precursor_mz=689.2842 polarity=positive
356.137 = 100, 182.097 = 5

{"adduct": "[2M+Na]+", "formula": "C20H19N3O2", "rdbe": "13", "smiles": "Cc1cccc(C(NC(=O)c2cc(C3CC3)on2)c2ccccn2)c1", "instrument": "Bruker timsTOF Pro 2", "collision_energy": "stepped 20/40/60 eV", "ccs": "275.0"}
